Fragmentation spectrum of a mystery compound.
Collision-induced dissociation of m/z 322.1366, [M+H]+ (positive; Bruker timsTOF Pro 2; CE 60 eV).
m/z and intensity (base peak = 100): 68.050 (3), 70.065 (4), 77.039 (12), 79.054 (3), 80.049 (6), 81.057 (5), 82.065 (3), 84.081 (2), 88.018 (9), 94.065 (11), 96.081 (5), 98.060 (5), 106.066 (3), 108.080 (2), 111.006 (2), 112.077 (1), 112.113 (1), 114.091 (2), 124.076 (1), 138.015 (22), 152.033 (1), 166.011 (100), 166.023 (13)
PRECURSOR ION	C16H18F2N3O2+
FRAGMENTS	166.011 C8H2F2NO+; 138.015 C7H2F2N+; 94.065 C6H8N+; 80.049 C5H6N+; 77.039 C6H5+
DIAGNOSTIC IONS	77.039 = phenyl
FORMULA	C16H17F2N3O2
SMILES	N#Cc1cc(F)c(C(=O)NCC2CN(C3CC3)CCO2)c(F)c1
